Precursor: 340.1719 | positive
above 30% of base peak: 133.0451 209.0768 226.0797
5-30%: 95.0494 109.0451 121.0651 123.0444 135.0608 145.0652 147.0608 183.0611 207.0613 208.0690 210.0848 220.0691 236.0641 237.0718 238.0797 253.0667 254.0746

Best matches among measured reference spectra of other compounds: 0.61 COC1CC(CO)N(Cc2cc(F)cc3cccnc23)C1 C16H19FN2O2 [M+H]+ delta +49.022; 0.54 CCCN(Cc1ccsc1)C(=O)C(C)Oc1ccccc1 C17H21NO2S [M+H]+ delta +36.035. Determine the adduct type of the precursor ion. [M+H]+. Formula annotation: C21H22FNO2. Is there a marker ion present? 109.0451 = fluorobenzyl. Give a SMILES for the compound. COc1ccc2c(c1)C(c1ccc(F)cc1)=C(CN1CCCC1)CO2. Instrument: Orbitrap ID-X. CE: NCE 60%.
